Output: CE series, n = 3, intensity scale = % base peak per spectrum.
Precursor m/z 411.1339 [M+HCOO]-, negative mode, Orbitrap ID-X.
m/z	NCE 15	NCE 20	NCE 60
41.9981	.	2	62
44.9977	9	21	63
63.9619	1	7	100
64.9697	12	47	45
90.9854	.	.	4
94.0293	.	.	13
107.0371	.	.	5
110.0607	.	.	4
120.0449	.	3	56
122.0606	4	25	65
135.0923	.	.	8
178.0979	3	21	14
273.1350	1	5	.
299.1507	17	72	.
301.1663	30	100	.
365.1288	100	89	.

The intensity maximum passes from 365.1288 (C16H21N4O4S-) at low energy to 63.9619 (O2S-) at high energy.
fragments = 365.1288 C16H21N4O4S-, 301.1663 C16H21N4O2-, 299.1507 C16H19N4O2-, 178.0979 C9H12N3O-, 122.0606 C7H8NO-, 120.0449 C7H6NO-, 94.0293 C5H4NO-, 64.9697 HO2S-
formula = C16H22N4O4S
smiles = CC(C)Nc1ccc(C(=O)N2CC3(C2)C(C(N)=O)CCS3(=O)=O)cn1
